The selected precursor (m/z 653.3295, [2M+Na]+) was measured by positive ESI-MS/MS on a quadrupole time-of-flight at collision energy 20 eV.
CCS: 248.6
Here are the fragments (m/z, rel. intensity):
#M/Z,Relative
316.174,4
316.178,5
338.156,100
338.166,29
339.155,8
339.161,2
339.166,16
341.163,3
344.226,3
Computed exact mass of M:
315.1695
Provide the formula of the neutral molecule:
C16H21N5O2
What's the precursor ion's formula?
C32H42N10NaO4+
